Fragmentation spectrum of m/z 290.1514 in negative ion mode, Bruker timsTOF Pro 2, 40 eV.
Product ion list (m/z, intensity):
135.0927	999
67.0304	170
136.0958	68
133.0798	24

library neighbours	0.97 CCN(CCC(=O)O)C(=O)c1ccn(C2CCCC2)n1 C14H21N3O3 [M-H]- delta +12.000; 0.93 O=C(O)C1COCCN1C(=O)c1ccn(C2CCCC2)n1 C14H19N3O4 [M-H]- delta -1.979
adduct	[M-H]-
formula	C15H21N3O3
fragments	135.0927 C8H11N2-, 67.0304 C3H3N2-
smiles	CC(NC(=O)c1ccn(C2CCCC2)n1)(C(=O)O)C1CC1
